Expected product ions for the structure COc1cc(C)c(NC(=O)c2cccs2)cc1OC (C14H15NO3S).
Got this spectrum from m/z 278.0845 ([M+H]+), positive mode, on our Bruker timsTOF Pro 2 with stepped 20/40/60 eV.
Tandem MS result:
| mass/charge | I(rel) (%) | annotation |
| :-: | :-: | :-: |
| 278.0853 | 34 | C14H16NO3S+ |
| 194.0821 | 5 | C10H12NO3+ |
| 166.0870 | 26 | C9H12NO2+ |
| 162.0557 | 6 | C9H8NO2+ |
| 151.0740 | 12 | C9H11O2+ |
| 122.0604 | 7 | C7H8NO+ |
| 110.9902 | 100 | C5H3OS+ |
| 85.0109 | 2 | C4H5S+ |
| 82.9951 | 8 | C4H3S+ |
Collision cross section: 163.6
